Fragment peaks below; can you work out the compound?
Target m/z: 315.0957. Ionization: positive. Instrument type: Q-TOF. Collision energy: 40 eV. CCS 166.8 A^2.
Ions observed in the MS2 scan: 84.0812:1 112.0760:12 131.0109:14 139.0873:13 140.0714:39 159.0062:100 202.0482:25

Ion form [M+H]+; neutral M computed as 315.0957 - 1.0073 = 314.0884.
Of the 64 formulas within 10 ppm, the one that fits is C14H13F3N2O3 (+1.9 ppm, RDBE 8).
Assigned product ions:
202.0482 C9H7F3NO+, loss of C5H7NO2
159.0062 C7H2F3O+, loss of C7H12N2O2
131.0109 C6H2F3+, loss of C8H12N2O3
112.0760 C6H10NO+, loss of C8H4F3NO2
Spectrum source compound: O=C(NCCN1C(=O)CCCC1=O)c1cc(F)c(F)c(F)c1, C14H13F3N2O3.
